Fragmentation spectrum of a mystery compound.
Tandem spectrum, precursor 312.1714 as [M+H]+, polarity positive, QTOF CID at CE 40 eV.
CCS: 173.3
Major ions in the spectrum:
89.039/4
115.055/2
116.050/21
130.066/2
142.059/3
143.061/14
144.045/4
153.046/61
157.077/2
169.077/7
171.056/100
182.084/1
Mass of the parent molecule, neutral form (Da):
311.1634
Looking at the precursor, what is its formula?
C18H22N3O2+
Annotate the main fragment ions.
171.056 C10H7N2O+, 153.046 C10H5N2+, 116.050 C8H6N+
Determine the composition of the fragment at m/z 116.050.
C8H6N+
The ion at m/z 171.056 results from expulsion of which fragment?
C8H15NO
Anyone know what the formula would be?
C18H21N3O2
Sum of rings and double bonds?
10
What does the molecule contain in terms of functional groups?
amide; benzene ring; morpholine; pyrazole
Exam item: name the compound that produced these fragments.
2-cyclopropyl-6-methyl-4-[2-(1H-pyrazol-4-yl)benzoyl]morpholine
Resolved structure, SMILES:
CC1CN(C(=O)c2ccccc2-c2cn[nH]c2)CC(C2CC2)O1
